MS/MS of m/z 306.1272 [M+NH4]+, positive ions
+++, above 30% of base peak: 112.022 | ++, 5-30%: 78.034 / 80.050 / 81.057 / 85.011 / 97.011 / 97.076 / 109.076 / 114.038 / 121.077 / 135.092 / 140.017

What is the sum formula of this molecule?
C15H16N2O2S
2D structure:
Cc1cc(O)ccc1NC(=O)CCSc1ccccn1
Instrument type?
Bruker timsTOF Pro 2
Energy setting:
60 eV
Collision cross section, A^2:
176.6
